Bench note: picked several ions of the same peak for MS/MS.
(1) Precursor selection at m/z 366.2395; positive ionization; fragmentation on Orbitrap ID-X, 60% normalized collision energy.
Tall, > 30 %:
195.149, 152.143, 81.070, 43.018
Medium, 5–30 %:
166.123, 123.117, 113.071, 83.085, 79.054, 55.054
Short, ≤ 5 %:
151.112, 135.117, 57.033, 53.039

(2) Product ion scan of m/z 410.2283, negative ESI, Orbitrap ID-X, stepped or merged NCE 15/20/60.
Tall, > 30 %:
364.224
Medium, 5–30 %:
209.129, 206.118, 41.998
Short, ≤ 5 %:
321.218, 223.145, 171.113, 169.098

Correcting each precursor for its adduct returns 365.2322 from 366.2395 as [M+H]+; 365.2301 from 410.2283 as [M+HCOO]-.
Which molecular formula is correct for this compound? C19H31N3O4. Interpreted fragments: from the [M+H]+ precursor, 195.149 C11H19N2O+, 152.143 C10H18N+, 83.085 C6H11+, 81.070 C6H9+, 43.018 C2H3O+. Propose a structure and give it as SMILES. CC1CC(C)(C)CC2(C1)NC(=O)N(CC(=O)NC(C)(CO)C1CC1)C2=O.
